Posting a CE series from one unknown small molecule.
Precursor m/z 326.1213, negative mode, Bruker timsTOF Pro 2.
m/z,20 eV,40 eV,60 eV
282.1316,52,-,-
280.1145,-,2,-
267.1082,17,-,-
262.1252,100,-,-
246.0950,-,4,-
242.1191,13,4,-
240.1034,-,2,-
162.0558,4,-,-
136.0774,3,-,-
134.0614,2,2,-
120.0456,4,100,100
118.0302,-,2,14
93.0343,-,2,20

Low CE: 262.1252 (C15H17FNO2-) most intense. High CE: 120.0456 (C7H6NO-) most intense.
Precursor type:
[M-H]-
Molecular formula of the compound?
C16H19F2NO4
Can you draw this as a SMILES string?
C(NC(=O)C1CCC(F)(F)CC1)(C(=O)O)c1ccc(OC)cc1
Identified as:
2-[(4,4-difluorocyclohexyl)formamido]-2-(4-methoxyphenyl)acetic acid
